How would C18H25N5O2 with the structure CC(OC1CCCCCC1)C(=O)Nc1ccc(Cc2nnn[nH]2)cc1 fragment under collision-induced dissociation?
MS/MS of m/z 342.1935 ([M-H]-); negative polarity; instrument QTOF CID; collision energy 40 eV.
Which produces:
INTENSE (> 30 %): 299.178 / 287.178 / 119.062 / 173.072
MODERATE (5–30 %): 144.057 [C8H6N3-] / 342.193 [C18H24N5O2-] / 145.064 / 203.084
Ion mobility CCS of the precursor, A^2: 199.4
